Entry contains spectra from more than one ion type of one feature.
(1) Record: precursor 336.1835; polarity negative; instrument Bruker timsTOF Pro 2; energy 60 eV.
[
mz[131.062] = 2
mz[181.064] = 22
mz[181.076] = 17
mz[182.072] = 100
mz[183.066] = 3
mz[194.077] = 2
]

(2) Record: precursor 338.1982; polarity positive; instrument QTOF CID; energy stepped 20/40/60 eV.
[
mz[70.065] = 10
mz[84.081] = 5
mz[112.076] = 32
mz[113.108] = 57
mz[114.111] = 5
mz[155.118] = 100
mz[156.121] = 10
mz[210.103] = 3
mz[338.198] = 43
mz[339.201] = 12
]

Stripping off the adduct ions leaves 337.1908 from 336.1835 as [M-H]-; 337.1909 from 338.1982 as [M+H]+.
- MolecularFormula: C19H23N5O
- Fragment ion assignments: from the [M-H]- precursor, 182.072 C11H8N3-; 181.076 C12H9N2-
- Give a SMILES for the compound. CC(=O)N1CCN(CCNc2c(C#N)cnc3c(C)cccc23)CC1
- Putative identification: 4-{[2-(4-acetylpiperazin-1-yl)ethyl]amino}-8-methylquinoline-3-carbonitrile
